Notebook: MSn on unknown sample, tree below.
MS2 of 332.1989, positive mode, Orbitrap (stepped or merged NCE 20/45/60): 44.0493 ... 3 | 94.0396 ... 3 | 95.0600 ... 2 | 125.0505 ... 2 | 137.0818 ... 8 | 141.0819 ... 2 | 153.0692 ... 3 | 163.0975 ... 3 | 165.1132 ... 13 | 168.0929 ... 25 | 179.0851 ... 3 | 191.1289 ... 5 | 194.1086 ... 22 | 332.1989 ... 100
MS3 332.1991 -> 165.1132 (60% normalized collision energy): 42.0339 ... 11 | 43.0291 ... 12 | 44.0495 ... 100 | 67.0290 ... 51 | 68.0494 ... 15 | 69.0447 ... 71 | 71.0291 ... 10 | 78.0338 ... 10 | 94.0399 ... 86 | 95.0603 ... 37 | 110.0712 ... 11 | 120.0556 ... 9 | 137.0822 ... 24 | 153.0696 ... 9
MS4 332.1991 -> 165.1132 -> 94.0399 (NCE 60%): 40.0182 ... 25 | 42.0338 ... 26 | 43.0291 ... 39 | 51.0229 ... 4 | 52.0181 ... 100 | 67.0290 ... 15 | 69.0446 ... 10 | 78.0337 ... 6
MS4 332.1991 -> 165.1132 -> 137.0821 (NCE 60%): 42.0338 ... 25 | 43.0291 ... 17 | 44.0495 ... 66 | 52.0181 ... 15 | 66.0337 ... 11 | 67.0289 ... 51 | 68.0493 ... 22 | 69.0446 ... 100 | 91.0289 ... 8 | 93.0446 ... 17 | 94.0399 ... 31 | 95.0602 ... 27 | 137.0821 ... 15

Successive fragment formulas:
C16H23FN7+ -(C8H10FN3)-> C8H13N4+ -(C4H9N)-> C4H4N3+
C16H23FN7+ -(C8H10FN3)-> C8H13N4+ -(C2H4)-> C6H9N4+
{"adduct": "[M+H]+", "formula": "C16H22FN7", "smiles": "CCNc1nccc(N2CCN(c3ncnc(CC)c3F)CC2)n1"}
